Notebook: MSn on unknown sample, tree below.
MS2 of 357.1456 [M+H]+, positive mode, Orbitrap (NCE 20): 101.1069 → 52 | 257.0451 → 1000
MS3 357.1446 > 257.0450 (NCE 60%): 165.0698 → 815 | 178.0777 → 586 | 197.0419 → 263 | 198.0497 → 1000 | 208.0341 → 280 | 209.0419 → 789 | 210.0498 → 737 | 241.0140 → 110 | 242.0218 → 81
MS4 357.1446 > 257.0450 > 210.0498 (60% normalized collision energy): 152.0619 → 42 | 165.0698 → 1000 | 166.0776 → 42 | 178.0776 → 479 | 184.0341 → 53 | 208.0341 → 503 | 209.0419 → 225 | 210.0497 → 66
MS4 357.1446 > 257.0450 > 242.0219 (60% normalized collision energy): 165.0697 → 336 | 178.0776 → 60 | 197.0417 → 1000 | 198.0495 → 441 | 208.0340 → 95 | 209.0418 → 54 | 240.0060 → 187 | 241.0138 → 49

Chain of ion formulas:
C20H25N2S2+ -(C5H12N2)-> C15H13S2+ -(CH3S)-> C14H10S+
C20H25N2S2+ -(C5H12N2)-> C15H13S2+ -(CH3)-> C14H10S2+
Which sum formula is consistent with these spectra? C20H24N2S2
Proposed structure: CSc1ccc2c(c1)C(N1CCN(C)CC1)Cc1ccccc1S2
